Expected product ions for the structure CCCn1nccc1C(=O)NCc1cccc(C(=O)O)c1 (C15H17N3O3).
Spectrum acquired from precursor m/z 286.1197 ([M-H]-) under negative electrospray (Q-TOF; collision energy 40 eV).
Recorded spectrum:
moz <- c(67.031, 82.067, 104.052, 109.079, 133.041, 135.056, 152.083, 200.083)
int <- c(23, 45, 4, 12, 2, 6, 100, 12)
